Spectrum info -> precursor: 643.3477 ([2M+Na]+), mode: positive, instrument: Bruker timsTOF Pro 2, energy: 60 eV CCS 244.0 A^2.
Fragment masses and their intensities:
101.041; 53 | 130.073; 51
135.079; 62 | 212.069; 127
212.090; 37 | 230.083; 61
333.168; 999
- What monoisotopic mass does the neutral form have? 310.1794
- Empirical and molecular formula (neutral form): C18H22N4O
- Notes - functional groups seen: amide, benzene ring, piperidine
- Resolved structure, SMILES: Cc1ccccc1C(=O)N1CCCC(c2n[nH]c(C3CC3)n2)C1
- Name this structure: 3-(5-cyclopropyl-1H-1,2,4-triazol-3-yl)-1-(2-methylbenzoyl)piperidine
